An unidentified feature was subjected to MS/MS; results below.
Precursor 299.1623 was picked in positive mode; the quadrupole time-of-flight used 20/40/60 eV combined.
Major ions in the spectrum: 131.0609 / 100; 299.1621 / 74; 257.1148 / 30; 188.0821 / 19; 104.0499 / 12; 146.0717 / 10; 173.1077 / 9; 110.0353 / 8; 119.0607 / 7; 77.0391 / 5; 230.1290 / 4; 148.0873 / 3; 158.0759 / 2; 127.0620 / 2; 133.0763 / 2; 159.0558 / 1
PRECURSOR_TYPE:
[M+H]+
Dominant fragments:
257.1148 C12H13N6O+; 188.0821 C10H10N3O+; 131.0609 C8H7N2+
Losses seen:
C3H6 (propene) to 257.1148
Diagnostic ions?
77.0391 = phenyl
Which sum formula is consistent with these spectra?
C15H18N6O
Please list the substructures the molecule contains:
amide, benzene ring, imidazole
What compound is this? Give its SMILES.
CC(C)n1c(CNC(=O)Cn2cncn2)nc2ccccc21
